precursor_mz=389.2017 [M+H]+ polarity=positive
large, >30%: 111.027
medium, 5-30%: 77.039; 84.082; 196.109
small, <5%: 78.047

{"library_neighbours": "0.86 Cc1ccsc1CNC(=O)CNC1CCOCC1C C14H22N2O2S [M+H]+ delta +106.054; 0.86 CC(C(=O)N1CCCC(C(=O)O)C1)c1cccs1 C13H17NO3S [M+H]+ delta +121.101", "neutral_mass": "388.1933", "formula": "C20H28N4O2S", "diagnostic_ions": "84.082 = tetrahydropyridinium (piperidine type)", "smiles": "Cc1ccc(CN2CCCC(n3ncc(N4CCC(O)CC4)cc3=O)C2)s1", "instrument": "Bruker timsTOF Pro 2", "collision_energy": "60 eV", "ccs": "199.3"}
